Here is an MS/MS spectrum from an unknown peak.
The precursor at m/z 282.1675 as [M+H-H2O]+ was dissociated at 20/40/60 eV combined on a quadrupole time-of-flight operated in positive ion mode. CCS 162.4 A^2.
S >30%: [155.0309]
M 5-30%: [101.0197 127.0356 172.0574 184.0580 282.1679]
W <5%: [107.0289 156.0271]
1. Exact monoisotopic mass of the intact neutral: 299.1697
2. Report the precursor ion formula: C16H22F2NO+
3. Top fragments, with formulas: 184.0580 C9H8F2NO+, 172.0574 C8H8F2NO+, 155.0309 C8H5F2O+, 127.0356 C7H5F2+, 107.0289 C7H4F+
4. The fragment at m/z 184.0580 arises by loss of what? C7H14
5. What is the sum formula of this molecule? C16H23F2NO2
6. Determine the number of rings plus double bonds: 5
7. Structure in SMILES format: CCC(CC)(CCO)CNC(=O)c1cc(C)c(F)cc1F
